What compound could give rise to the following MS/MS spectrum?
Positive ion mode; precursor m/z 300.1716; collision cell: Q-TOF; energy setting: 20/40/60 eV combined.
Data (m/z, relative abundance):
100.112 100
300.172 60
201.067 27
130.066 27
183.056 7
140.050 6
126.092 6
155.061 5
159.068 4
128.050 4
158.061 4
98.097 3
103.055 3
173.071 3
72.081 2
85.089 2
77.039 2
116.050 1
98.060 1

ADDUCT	[M+H]+
FORMULA	C17H21N3O2
SMILES	C=C(C)CN(CC)C(=O)NCc1cc(=O)[nH]c2ccccc12
